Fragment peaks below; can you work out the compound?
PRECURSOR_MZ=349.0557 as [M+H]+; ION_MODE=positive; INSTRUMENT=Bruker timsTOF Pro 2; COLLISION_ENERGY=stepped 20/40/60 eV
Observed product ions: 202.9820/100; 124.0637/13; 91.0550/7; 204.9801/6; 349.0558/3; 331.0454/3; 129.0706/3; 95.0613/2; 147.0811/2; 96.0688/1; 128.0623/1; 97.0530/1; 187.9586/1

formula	C16H17BrN2O2
smiles	Cn1cc(Br)c(=O)c(NC(=O)CCCc2ccccc2)c1
